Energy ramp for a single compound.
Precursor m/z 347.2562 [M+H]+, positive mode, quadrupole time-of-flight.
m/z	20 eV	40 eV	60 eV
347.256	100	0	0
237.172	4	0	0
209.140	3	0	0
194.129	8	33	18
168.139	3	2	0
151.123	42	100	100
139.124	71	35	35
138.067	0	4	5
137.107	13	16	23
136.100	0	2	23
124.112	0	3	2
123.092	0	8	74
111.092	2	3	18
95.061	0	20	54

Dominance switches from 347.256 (C18H31N6O+) to 151.123 (C9H15N2+) across the collision energy range.
{"fragments": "194.129 C10H16N3O+, 151.123 C9H15N2+, 139.124 C8H15N2+, 137.107 C8H13N2+, 136.100 C8H12N2+, 123.092 C7H11N2+, 111.092 C6H11N2+, 95.061 C5H7N2+", "formula": "C18H30N6O", "smiles": "CCc1nn(C)c(CC)c1CNC(=O)NC(C)c1cnn(C(C)C)c1"}
